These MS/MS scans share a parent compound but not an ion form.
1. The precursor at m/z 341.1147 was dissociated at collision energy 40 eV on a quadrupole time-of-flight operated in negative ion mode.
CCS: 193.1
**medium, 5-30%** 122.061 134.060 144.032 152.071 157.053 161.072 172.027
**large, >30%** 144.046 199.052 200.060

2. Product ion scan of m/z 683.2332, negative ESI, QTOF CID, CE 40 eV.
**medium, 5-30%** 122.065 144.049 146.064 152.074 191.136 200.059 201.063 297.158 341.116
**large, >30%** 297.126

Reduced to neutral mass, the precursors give 342.1220 from 341.1147 as [M-H]-, 342.1202 from 683.2332 as [2M-H]-.
formula: C18H18N2O5
fragments: from the [M-H]- precursor, 200.060 C11H8N2O2-, 199.052 C11H7N2O2-, 144.046 C9H6NO-, 134.060 C8H8NO-, 122.061 C7H8NO-
smiles: OC(=O)C(NC(=O)c1noc2c1CCCC2)c1ccc2c(c1)CCO2
